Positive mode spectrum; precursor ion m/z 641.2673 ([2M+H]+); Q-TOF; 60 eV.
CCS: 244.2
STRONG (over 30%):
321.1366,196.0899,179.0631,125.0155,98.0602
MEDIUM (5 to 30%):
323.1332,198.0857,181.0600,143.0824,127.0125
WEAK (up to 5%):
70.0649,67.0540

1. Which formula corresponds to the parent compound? C17H21ClN2O2
2. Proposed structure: O=C1CCCC(C(=O)NCC2(c3ccc(Cl)cc3)CCC2)N1
